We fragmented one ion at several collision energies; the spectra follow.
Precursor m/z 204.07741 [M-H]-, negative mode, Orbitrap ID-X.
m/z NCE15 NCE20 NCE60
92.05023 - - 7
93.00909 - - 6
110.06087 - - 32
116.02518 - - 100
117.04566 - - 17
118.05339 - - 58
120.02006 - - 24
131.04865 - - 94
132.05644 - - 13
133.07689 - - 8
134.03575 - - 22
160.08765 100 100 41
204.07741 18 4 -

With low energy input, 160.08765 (C9H10N3-) is the prominent product ion; with high energy input, 116.02518 (C6H2N3-) is.
What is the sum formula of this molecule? C10H11N3O2. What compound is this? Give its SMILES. CCn1ncc2c(C(=O)O)cc(C)nc21. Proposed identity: 1-ethyl-6-methyl-1H-pyrazolo[3,4-b]pyridine-4-carboxylic acid.
